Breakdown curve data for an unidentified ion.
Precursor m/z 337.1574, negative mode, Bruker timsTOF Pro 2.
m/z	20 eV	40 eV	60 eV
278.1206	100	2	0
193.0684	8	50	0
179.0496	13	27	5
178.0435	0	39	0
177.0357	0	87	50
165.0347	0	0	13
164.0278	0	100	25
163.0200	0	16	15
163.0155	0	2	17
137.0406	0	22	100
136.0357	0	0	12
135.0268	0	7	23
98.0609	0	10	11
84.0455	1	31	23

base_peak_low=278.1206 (C15H17FNO3-); base_peak_high=137.0406 (C8H6FO-)
{"adduct": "[M-H]-", "fragments": "278.1206 C15H17FNO3-; 193.0684 C11H10FO2-; 137.0406 C8H6FO-; 135.0268 C8H4FO-; 98.0609 C5H8NO-; 84.0455 C4H6NO-", "formula": "C17H23FN2O4", "smiles": "C(C(N)=O)C1(O)CCCN(C(=O)CCc2ccc(OC)c(F)c2)C1", "name": "2-{1-[3-(3-fluoro-4-methoxyphenyl)propanoyl]-3-hydroxypiperidin-3-yl}acetamide"}
